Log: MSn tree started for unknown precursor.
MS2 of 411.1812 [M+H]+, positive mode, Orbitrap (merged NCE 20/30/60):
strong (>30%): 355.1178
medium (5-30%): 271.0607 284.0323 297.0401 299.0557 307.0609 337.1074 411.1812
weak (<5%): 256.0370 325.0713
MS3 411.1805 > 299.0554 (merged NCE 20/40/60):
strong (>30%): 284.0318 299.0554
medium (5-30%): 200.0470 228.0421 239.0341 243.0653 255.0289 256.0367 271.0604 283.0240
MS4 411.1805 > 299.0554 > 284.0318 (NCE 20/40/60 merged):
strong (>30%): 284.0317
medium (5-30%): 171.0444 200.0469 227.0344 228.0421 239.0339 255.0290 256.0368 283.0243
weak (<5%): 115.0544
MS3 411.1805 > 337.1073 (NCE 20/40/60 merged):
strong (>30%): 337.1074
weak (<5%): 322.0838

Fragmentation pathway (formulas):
C24H27O6+ -(C8H16)-> C16H11O6+ -(CH3)-> C15H8O6+
C24H27O6+ -(C4H10O)-> C20H17O5+
Q: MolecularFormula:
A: C24H26O6
Q: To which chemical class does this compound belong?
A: Organoheterocyclic compounds > Benzopyrans > 1-benzopyrans
Q: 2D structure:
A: COc1c(O)cc2c(=O)c3c(O)cc(O)c(CC=C(C)C)c3oc2c1CC=C(C)C
Q: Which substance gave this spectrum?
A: Cratoxyarborenone E
Q: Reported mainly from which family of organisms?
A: Hypericaceae
